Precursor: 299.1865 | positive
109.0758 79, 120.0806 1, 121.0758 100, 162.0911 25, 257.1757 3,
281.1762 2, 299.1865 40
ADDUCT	[M+H]+
CANDIDATE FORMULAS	C17H22N4O (-0.5 ppm), C10H19FN10 (+4.7 ppm), C14H28F2O2S (+4.7 ppm); 10 CHNOPSFCl formulas within 5 ppm
FORMULA	C17H22N4O
SMILES	N(C(C)=O)c1cccc(C(C)NCc2cnc3n2CCC3)c1
INSTRUMENT	Orbitrap ID-X
COLLISION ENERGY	30% (normalized)
